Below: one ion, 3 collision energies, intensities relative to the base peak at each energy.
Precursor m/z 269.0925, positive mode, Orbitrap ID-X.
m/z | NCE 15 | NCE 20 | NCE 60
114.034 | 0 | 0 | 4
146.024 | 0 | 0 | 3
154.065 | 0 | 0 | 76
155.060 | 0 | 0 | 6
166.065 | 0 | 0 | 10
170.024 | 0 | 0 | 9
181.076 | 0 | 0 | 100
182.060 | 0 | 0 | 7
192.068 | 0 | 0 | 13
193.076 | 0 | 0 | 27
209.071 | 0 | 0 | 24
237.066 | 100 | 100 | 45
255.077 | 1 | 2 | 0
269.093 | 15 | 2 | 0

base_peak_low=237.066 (C14H9N2O2+); base_peak_high=181.076 (C12H9N2+)
adduct: [M+H]+
formula: C15H12N2O3
class: Isoquinolones and derivatives
smiles: COC(=O)c1[nH]c(=O)c2ccccc2c1-c1ccc[nH]1
